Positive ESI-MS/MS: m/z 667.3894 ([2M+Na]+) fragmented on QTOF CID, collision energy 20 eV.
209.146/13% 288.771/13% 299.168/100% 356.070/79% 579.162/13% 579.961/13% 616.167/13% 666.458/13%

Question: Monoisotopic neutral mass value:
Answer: 322.2005
Question: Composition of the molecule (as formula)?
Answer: C16H26N4O3
